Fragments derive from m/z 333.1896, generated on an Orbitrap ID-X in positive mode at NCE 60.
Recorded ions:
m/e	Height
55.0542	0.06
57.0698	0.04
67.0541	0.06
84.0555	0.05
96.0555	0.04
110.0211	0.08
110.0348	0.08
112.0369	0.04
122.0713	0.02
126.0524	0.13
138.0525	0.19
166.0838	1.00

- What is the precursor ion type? [M+H]+
- Formula: C15H23F3N4O
- SMILES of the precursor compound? CC(C)(C)n1cc(NC(=O)C2CCCN(CC(F)(F)F)C2)cn1
